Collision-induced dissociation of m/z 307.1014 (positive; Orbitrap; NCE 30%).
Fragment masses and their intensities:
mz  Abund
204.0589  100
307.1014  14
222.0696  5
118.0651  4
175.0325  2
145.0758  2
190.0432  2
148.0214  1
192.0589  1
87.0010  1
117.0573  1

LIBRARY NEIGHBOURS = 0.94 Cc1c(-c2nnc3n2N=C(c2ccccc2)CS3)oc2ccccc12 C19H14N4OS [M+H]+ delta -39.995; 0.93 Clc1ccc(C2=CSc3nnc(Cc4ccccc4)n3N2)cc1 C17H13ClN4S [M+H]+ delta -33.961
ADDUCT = [M+H]+
CANDIDATE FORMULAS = C11H13F3N4O3 (+0.5 ppm), C17H14N4S (+0.7 ppm), C9H15F5N4S (+1.2 ppm), C9H18N6O2S2 (+2.8 ppm); 26 CHNOPSFCl formulas within 5 ppm
FORMULA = C17H14N4S
SMILES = Cc1cccc(-c2nc3n(n2)N=C(c2ccccc2)CS3)c1
